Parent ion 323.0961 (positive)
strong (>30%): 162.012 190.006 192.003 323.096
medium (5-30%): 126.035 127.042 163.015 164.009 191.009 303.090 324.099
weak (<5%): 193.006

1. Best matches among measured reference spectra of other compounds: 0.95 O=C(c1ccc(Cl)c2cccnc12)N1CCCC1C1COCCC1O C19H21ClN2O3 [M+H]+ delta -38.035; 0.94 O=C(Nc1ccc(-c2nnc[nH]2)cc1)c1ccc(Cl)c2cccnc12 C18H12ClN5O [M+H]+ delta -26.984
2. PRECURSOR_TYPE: [M+H]+
3. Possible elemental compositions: C16H16ClFN2O2 (+1.2 ppm), C8H20ClFN4O4S (+3.2 ppm), C9H13ClF2N8O (+6.0 ppm), C17H19FOS2 (+8.3 ppm); 70 CHNOPSFCl formulas within 10 ppm
4. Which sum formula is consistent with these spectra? C16H16ClFN2O2
5. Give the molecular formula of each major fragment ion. 303.090 C16H16ClN2O2+; 126.035 C6H5FNO+
6. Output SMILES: O=C(c1ccc(Cl)c2cccnc12)N1CCCC(F)(CO)C1
7. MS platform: Bruker timsTOF Pro 2
8. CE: stepped 20/40/60 eV
9. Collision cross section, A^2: 168.2
